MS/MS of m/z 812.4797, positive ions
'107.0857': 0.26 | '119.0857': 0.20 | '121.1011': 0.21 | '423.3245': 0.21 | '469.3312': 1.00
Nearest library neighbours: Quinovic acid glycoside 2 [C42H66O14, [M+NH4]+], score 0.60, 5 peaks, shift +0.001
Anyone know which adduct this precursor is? [M+NH4]+
Deduce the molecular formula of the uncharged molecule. C42H66O14
Unsaturation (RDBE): 10
Likely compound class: Terpene glycosides
In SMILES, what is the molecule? CC1OC(OC2CCC3(C)C(CCC4(C)C3CC=C3C5CC(C)(C)CCC5(C(=O)OC5OC(CO)C(O)C(O)C5O)CCC34C(=O)O)C2(C)C)C(O)C(O)C1O
Source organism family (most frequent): Rubiaceae
Which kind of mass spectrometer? Orbitrap ID-X
Which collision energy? merged NCE 15/20/60
